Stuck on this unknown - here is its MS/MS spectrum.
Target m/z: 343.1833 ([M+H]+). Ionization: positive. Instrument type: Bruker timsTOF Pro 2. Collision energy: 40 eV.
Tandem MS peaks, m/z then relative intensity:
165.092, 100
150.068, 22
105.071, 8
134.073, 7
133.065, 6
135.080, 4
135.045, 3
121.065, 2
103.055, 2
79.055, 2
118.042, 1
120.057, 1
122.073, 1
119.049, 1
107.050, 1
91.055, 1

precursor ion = C17H25F2N2O3+
fragments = 135.080 C9H11O+, 134.073 C9H10O+, 133.065 C9H9O+
formula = C17H24F2N2O3
smiles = COc1ccc(C(C)NC(=O)NC2CCC(F)(F)CC2)cc1OC
